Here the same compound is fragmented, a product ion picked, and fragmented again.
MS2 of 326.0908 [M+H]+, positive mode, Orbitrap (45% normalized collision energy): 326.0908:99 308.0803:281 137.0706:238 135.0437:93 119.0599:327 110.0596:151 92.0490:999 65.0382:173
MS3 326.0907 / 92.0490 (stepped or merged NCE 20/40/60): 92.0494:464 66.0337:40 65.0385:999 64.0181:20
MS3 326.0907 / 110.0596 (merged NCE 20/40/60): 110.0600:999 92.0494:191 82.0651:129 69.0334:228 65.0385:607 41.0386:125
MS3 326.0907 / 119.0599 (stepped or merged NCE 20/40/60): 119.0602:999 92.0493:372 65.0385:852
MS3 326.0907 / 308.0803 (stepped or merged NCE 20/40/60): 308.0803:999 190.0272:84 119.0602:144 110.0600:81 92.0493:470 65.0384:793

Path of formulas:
C15H12F4N3O+, minus C9H6F4N2O gives C6H6N+
C15H12F4N3O+, minus C8H5F4NO gives C7H7N2+
C15H12F4N3O+, minus H2O gives C15H10F4N3+
What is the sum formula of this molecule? C15H11F4N3O. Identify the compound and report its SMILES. O=C(Nc1ccc(F)c(C(F)(F)F)c1)c1cc(C2CC2)ncn1.
